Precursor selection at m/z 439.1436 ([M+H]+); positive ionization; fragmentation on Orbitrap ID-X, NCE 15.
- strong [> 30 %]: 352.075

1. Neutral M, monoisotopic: 438.1362
2. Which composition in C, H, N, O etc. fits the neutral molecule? C22H22N4O4S
3. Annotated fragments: 352.075 C18H14N3O3S+
4. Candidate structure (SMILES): O=C1Nc2ccc(CN3C(=O)CSC3=O)cc2C1=Cc1cc(CN2CCOCC2)c[nH]1
